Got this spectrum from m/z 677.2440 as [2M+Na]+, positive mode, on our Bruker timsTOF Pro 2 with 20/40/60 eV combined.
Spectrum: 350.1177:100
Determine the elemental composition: C16H19F2NO4. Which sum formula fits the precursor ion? C32H38F4N2NaO8+.
